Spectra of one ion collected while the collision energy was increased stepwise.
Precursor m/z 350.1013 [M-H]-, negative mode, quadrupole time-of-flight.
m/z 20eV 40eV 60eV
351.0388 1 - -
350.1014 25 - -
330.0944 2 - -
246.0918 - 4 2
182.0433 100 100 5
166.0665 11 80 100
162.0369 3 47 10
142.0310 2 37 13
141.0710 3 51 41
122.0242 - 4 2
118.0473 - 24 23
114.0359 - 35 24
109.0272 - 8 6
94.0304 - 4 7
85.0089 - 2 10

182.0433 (C6H7F3NO2-) rules the low-energy spectrum, and 166.0665 (C12H8N-) rules the high-energy one.
1. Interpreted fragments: 182.0433 C6H7F3NO2-; 166.0665 C12H8N-; 162.0369 C6H6F2NO2-; 142.0310 C6H5FNO2-; 141.0710 C11H9-; 118.0473 C5H6F2N-
2. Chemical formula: C18H16F3NO3
3. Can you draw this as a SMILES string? O=C(O)C1CN(C(=O)Cc2cccc3ccccc23)CC1C(F)(F)F
